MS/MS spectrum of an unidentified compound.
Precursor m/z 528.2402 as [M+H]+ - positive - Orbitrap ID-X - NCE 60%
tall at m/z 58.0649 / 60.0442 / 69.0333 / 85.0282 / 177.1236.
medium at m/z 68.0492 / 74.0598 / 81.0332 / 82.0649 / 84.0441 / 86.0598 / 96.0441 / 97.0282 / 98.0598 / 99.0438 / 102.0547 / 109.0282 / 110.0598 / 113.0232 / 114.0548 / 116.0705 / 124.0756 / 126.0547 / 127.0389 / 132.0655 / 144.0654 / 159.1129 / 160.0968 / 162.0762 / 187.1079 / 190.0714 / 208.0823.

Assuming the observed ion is [M+H]+, M is 528.2402 - 1.0073 = 527.2329 Da.
For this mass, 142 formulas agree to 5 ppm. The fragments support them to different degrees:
C23H38N5O5PS -0.4 ppm, 100%
C20H37N3O13 +0.5 ppm, 100%
C22H34FN7O5S +0.6 ppm, 100%
C24H38ClN5O4S -0.7 ppm, 100%
C21H41N3O8S2 -1.1 ppm, 100%
Rather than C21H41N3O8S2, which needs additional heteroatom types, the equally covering C20H37N3O13 is selected (+0.5 ppm, RDBE 4).
Candidate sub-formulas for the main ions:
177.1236 C7H17N2O3+, loss of C13H21NO10
159.1129 C7H15N2O2+, loss of C13H23NO11
132.0655 C5H10NO3+, loss of C15H28N2O10
98.0598 C5H8NO+, loss of C15H30N2O12
85.0282 C4H5O2+, loss of C16H33N3O11
81.0332 C5H5O+, loss of C15H33N3O12
69.0333 C4H5O+, loss of C16H33N3O12
60.0442 C2H6NO+, loss of C18H32N2O12
58.0649 C3H8N+, loss of C17H30N2O13
Structure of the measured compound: hygromycin b, C20H37N3O13, CNC1CC(N)C(O)C(OC2OC(CO)C(O)C3OC4(OC(C(N)CO)C(O)C(O)C4O)OC23)C1O.
A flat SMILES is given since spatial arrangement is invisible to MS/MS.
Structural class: Organic oxygen compounds > Organooxygen compounds > Carbohydrates and carbohydrate conjugates
